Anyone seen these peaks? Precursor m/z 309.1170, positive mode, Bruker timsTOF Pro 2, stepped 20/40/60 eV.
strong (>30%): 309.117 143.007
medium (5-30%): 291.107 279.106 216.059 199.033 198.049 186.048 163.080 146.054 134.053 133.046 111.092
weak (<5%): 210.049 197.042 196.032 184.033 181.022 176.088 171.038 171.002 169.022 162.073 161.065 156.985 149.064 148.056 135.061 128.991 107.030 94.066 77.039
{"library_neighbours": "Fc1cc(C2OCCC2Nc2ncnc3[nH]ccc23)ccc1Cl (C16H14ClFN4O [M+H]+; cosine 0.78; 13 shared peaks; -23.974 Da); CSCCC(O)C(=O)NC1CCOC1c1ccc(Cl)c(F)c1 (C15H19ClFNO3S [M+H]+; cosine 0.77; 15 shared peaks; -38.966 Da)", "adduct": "[M+H]+", "neutral_mass": "308.1092", "candidate_formulas": "C16H18ClFN2O (+1.8 ppm), C16H20O4S (+4.8 ppm), C9H20F3N2O4P (-5.0 ppm), C16H21ClN2S (-5.4 ppm), C9H15ClF2N8 (+6.8 ppm); 44 CHNOPSFCl formulas within 10 ppm", "formula": "C16H18ClFN2O", "smiles": "N#CCC1(CNC2CCOC2c2ccc(Cl)c(F)c2)CC1", "name": "rac-2-[1-({[(2R,3S)-2-(4-chloro-3-fluorophenyl)oxolan-3-yl]amino}methyl)cyclopropyl]acetonitrile"}
